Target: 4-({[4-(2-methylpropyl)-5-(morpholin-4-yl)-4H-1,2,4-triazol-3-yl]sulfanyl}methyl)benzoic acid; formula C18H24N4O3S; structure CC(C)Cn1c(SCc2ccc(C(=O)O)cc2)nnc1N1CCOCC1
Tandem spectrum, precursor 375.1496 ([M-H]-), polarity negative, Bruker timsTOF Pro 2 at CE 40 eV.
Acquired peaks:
[90.0477] 5; [97.0772] 7; [134.0383] 6; [185.0511] 2; [209.1425] 10; [212.0743] 3; [241.1121] 100; [242.1074] 2; [274.0844] 2; [331.1562] 2
Collision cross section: 193.0
